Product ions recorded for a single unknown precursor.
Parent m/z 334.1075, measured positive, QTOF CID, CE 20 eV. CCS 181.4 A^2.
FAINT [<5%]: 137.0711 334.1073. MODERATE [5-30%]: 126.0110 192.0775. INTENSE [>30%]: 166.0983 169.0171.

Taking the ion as [M+H]+, the neutral mass is 334.1075 - 1.0073 = 333.1002 Da.
74 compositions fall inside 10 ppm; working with C15H16ClN5O2 (+2.9 ppm; RDBE 10).
Main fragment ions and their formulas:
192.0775 C9H10N3O2+, loss of C6H7ClN2
169.0171 C7H6ClN2O+, loss of C8H11N3O
166.0983 C8H12N3O+, loss of C7H5ClN2O
126.0110 C6H5ClN+, loss of C9H12N4O2
Rough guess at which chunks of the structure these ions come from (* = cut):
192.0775 *C(=O)N1CCc2c(ncn(C)c2=O)C1
169.0171 *C(=O)NCc1ccc(Cl)cn1
166.0983 *N1CCc2c(ncn(C)c2=O)C1
126.0110 *Cc1ccc(Cl)cn1
The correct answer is N-[(5-chloropyridin-2-yl)methyl]-3-methyl-4-oxo-3H,4H,5H,6H,7H,8H-pyrido[3,4-d]pyrimidine-7-carboxamide, C15H16ClN5O2, SMILES Cn1cnc2c(c1=O)CCN(C(=O)NCc1ccc(Cl)cn1)C2.
